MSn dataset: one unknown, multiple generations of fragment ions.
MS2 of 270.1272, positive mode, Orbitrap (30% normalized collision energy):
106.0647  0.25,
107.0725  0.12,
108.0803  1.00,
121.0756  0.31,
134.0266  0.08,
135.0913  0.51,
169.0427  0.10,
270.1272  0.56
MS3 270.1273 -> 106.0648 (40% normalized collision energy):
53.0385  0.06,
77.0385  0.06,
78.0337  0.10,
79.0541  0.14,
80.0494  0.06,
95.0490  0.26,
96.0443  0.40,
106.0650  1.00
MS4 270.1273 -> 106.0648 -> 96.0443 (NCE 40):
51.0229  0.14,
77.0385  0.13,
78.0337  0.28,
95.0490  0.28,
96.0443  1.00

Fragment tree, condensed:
C12H20N3O2S+ -(C5H12N2O2S)-> C7H8N+
Adduct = [M+H]+
Formula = C12H19N3O2S
Smiles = CC(c1cccnc1)N(C)S(=O)(=O)N1CCCC1
